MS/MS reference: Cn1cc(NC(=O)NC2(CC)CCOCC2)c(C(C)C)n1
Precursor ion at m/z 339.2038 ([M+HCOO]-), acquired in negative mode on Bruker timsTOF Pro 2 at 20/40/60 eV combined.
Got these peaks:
123.080(7) = C8H11O-, 128.071(16) = C6H10NO2-, 138.103(32) = C7H12N3-, 293.198(100) = C15H25N4O2-, 339.202(3)
CCS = 187.7
